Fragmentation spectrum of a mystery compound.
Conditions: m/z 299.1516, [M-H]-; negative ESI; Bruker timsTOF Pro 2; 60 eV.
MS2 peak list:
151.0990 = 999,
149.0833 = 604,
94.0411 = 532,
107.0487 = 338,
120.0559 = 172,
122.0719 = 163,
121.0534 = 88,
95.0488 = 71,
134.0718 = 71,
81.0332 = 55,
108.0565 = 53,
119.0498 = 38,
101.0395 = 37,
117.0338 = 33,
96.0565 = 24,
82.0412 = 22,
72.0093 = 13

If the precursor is [M-H]-, then M = 299.1516 + 1.0073 = 300.1589 Da.
Mass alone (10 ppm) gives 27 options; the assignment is C16H20N4O2, error +0.8 ppm, RDBE 9.
Diagnostic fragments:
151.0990 C7H11N4-, loss of C9H8O2
149.0833 C7H9N4-, loss of C9H10O2
122.0719 C6H8N3-, loss of C10H11NO2
121.0534 C5H5N4-, loss of C11H14O2
120.0559 C6H6N3-, loss of C10H13NO2
95.0488 C6H7O-, loss of C10H12N4O
94.0411 C4H4N3-, loss of C12H15NO2
The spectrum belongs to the C16H20N4O2 compound O=C(C(O)Cc1ccccc1)N1CCC(c2nnc[nH]2)CC1.
